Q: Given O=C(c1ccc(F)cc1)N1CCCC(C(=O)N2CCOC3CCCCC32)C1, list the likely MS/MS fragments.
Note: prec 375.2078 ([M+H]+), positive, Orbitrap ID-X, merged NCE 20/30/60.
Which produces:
#1 123.0242=100 [C7H4FO+]
#2 234.0926=62 [C13H13FNO2+]
#3 375.2075=12 [C21H28FN2O3+]
#4 206.0977=12 [C12H13FNO+]
#5 142.1227=3 [C8H16NO+]
#6 113.0399=3
